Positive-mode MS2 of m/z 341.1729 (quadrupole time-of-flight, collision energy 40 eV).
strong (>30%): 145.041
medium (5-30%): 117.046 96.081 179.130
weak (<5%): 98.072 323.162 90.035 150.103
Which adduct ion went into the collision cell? [M+H]+
Candidate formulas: C17H20N6O2 (+2.5 ppm), C17H28N2OS2 (+3.9 ppm), C15H19F3N6 (+9.7 ppm); 49 CHNOPSFCl formulas within 10 ppm
Deduce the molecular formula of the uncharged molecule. C17H20N6O2
Any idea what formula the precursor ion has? C17H21N6O2+
Fragment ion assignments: 323.162 C17H19N6O+; 179.130 C9H15N4+; 145.041 C8H5N2O+; 117.046 C7H5N2+; 98.072 C4H8N3+; 96.081 C6H10N+
What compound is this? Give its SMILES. c12cccc(C(=O)N3CCCC(O)(Cc4nncn4C)C3)c1cn[nH]2
